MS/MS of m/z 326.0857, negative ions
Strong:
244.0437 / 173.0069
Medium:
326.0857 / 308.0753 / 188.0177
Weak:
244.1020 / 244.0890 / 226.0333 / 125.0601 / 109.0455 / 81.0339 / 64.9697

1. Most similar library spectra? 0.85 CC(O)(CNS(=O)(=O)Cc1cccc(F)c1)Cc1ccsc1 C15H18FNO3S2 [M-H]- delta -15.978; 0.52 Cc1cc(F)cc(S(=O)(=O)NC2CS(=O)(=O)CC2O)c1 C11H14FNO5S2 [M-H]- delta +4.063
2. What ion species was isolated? [M-H]-
3. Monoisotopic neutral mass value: 327.0941
4. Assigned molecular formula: C15H18FNO4S
5. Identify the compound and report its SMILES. Cc1cc(F)ccc1S(=O)(=O)NCC(C)(O)Cc1ccco1
6. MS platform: Orbitrap ID-X
7. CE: NCE 30%
